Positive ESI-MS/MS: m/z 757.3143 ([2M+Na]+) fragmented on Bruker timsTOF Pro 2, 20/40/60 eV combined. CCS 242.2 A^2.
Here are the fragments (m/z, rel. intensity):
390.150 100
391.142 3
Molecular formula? C17H20F3N5O
Double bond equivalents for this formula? 9
